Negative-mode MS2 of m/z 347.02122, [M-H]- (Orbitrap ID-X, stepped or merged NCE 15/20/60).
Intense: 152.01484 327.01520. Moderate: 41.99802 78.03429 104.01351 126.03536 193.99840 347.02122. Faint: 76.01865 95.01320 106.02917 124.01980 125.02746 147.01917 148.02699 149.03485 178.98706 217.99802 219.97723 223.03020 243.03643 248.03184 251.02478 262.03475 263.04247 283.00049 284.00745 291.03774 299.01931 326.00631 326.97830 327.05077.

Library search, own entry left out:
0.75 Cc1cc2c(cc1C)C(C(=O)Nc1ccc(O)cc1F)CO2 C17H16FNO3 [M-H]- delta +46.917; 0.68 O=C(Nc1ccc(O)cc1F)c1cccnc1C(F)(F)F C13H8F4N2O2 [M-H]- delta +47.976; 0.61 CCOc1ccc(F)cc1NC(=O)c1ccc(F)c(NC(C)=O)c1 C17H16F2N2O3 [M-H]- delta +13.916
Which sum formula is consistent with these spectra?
C14H9ClF4N2O2
Which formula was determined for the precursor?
C14H8ClF4N2O2-
What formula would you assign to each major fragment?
327.01520 C14H7ClF3N2O2-, 193.99840 C7H4ClF3N-, 152.01484 C7H3FNO2-, 78.03429 C5H4N-, 41.99802 CNO-
Inferred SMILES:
O=C(Nc1ccc(Cl)c(C(F)(F)F)c1)Nc1ccc(O)cc1F
